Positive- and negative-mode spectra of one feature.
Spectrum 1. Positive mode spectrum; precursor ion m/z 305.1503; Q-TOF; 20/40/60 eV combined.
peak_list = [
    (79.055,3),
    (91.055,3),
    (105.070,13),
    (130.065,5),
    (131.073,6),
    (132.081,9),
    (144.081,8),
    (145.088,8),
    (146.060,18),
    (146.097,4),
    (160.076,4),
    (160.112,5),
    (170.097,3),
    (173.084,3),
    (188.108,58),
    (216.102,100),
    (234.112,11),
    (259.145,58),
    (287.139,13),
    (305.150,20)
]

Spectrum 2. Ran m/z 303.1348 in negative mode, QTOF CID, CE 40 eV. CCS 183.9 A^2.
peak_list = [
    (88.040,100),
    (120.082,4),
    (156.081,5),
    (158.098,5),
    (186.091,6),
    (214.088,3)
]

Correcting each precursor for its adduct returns 304.1430 from 305.1503 as [M+H]+, 304.1421 from 303.1348 as [M-H]-.
So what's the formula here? C16H20N2O4
Peak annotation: from the [M+H]+ precursor, 287.139 C16H19N2O3+, 259.145 C15H19N2O2+, 216.102 C13H14NO2+, 188.108 C12H14NO+, 146.060 C9H8NO+
What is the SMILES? Cc1ccc(N2CCC(C(=O)N(C)CC(=O)O)C2=O)cc1C
